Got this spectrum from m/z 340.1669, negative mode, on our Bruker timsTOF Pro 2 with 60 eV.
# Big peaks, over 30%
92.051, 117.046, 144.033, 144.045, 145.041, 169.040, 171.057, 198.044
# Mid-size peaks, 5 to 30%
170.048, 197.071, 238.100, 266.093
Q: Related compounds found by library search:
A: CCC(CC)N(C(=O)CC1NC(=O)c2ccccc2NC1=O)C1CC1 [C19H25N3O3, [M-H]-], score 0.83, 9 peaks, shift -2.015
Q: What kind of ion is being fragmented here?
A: [M-H]-
Q: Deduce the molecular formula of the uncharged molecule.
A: C19H23N3O3
Q: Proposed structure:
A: O=C1NC(CC(=O)N(C2CCC2)C2CCC2)C(=O)Nc2ccccc21
